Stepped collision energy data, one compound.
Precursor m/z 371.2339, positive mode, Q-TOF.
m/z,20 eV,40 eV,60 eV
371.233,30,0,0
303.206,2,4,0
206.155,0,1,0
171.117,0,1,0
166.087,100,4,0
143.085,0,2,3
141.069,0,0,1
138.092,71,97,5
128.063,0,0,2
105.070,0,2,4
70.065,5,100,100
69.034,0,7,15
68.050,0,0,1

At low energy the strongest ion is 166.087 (C9H12NO2+), but at high energy 70.065 (C4H8N+) outgrows it.
Q: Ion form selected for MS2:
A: [M+H]+
Q: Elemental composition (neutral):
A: C22H30N2O3
Q: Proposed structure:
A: c1cccc(C)c1C1(CNC(=O)C2CCCN2C(=O)C2CC2)CCOCC1
Q: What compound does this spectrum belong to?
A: 1-cyclopropanecarbonyl-N-{[4-(2-methylphenyl)oxan-4-yl]methyl}pyrrolidine-2-carboxamide
